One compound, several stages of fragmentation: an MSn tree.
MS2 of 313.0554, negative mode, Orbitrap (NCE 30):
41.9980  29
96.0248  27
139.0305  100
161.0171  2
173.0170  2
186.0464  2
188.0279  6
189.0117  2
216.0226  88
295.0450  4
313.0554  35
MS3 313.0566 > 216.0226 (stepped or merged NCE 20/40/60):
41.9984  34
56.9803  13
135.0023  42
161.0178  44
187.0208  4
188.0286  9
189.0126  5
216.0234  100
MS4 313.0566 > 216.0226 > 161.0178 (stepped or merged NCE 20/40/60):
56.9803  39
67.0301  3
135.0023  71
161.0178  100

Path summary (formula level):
C15H10FN4OS- -(C5H4FN)-> C10H6N3OS- -(C2HNO)-> C8H5N2S-
How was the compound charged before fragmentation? [M-H]-. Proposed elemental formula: C15H11FN4OS. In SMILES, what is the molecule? O=C(NCc1nccnc1-c1ccsc1)c1cncc(F)c1.
